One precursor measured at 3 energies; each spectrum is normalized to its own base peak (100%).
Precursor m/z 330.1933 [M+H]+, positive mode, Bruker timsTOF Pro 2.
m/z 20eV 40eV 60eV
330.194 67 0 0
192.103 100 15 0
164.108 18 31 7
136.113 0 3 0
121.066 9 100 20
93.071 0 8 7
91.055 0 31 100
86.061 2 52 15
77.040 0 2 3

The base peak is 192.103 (C11H14NO2+) when the collision energy is low and 91.055 (C7H7+) when it is high.
Q: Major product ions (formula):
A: 192.103 C11H14NO2+, 164.108 C10H14NO+, 121.066 C8H9O+, 91.055 C7H7+, 86.061 C4H8NO+
Q: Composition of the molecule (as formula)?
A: C17H23N5O2
Q: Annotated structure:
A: CN(C)C(=O)COc1ccccc1CNC1CCc2ncnn2C1
